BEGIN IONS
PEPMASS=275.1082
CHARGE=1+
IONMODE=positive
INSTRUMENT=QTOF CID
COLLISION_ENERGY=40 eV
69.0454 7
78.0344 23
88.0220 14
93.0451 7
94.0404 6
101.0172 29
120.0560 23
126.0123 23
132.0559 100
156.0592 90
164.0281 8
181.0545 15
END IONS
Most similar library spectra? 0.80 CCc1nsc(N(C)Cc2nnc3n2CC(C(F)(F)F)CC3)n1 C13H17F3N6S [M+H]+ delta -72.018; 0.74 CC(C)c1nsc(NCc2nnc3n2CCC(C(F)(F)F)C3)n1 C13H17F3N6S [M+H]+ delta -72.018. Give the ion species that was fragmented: [M+H]+. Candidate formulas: C6H13F3N6O3 (+2.9 ppm), C12H14N6S (+3.1 ppm), C10H16FN4O2P (+5.2 ppm); 31 CHNOPSFCl formulas within 10 ppm. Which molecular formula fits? C12H14N6S. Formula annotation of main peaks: 156.0592 C6H10N3S+, 132.0559 C7H6N3+, 101.0172 C3H5N2S+. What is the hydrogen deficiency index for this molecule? 9. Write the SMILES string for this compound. CCc1nsc(N(C)Cc2nnc3ccccn23)n1.
